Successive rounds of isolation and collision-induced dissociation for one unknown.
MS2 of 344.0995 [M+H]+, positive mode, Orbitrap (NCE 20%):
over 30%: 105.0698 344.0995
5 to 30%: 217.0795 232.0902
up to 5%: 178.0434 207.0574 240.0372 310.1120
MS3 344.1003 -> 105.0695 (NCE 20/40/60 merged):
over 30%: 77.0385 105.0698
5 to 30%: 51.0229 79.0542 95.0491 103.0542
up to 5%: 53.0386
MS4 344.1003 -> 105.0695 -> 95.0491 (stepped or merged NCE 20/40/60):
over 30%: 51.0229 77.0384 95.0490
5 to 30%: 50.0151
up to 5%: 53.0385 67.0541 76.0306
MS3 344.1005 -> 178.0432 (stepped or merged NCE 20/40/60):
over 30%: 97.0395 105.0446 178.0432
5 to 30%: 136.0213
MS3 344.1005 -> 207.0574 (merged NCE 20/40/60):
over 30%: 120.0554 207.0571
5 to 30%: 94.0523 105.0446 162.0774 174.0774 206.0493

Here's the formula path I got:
C16H18N5S2+ -(C8H9N5S2)-> C8H9+
C16H18N5S2+ -(C8H9S)-> C8H9N5S+
Formula: C16H17N5S2
Smiles: c1ccnc(SCc2nnc(SC)n2CCc2ccccc2)n1
